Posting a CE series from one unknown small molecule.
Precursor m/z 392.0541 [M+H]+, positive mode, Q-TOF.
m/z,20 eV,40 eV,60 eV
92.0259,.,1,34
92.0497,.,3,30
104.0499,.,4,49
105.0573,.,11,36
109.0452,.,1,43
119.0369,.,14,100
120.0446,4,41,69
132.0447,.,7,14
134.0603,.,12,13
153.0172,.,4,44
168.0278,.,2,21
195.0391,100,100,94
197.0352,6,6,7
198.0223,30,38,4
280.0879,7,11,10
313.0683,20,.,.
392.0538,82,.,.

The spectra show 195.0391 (C9H8FN2S+) as the strongest signal at low energy, with 119.0369 (C7H5NO+) taking its place at high energy.
FRAGMENTS: 313.0683 C16H12FN3OS+, 198.0223 C8H8NO3S+, 195.0391 C9H8FN2S+, 120.0446 C7H6NO+, 119.0369 C7H5NO+, 109.0452 C7H6F+, 104.0499 C7H6N+, 92.0497 C6H6N+
FORMULA: C17H14FN3O3S2
SMILES: CS(=O)(=O)Nc1ccccc1C(=O)Nc1nc(-c2cccc(F)c2)cs1
